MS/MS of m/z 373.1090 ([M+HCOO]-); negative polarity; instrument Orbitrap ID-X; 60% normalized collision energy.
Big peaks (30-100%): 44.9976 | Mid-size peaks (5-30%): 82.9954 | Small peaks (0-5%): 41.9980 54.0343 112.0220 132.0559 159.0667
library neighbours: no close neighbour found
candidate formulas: C15H16N6OS (+0.5 ppm), C13H25ClO5S (-1.0 ppm), C20H18F2S (+3.3 ppm); 34 CHNOPSFCl formulas within 5 ppm
formula: C15H16N6OS
fragments: 82.9954 C4H3S-
smiles: n1ccnc(-c2cc(CNC(=O)NCc3cccs3)n(C)n2)c1
